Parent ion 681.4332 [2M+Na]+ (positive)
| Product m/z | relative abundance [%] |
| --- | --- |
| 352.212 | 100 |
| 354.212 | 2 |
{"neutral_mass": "329.2216", "formula": "C18H27N5O", "fragments": "352.212 C18H27N5NaO+", "instrument": "Bruker timsTOF Pro 2", "collision_energy": "60 eV", "ccs": "265.7"}
